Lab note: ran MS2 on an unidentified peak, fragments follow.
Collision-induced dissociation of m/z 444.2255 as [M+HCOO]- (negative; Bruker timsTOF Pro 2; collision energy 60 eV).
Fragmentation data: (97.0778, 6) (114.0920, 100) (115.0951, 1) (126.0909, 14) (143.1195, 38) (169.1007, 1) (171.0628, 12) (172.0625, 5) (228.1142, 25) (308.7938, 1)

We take [M+HCOO]-, so the intact neutral weighs 444.2255 - 44.9982 = 399.2273 Da.
Of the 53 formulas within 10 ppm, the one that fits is C21H29N5O3 (+0.6 ppm, RDBE 10).
Annotated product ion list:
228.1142 C13H14N3O-, loss of C9H16N2O4
143.1195 C7H15N2O-, loss of C15H15N3O4
126.0909 C7H12NO-, loss of C15H18N4O4
114.0920 C6H12NO-, loss of C16H18N4O4
97.0778 C5H9N2-, loss of C17H21N3O5
The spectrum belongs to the C21H29N5O3 compound CCC(C)NC(=O)CCNC(=O)N1CCC(c2nc(-c3ccccc3)no2)CC1.
